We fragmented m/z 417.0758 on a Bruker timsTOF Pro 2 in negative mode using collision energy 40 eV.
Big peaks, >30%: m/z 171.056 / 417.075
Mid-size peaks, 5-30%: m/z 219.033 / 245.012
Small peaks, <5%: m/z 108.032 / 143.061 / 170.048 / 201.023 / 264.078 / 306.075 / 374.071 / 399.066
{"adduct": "[M-H]-", "formula": "C22H15ClN4O3", "smiles": "c1cnccc1-c1ccc(C(=O)Nc2ccc(Oc3ccc(Cl)cc3)nc2)c(=O)[nH]1", "name": "N-[6-(4-chlorophenoxy)pyridin-3-yl]-6-oxo-1,6-dihydro-[2,4'-bipyridine]-5-carboxamide"}
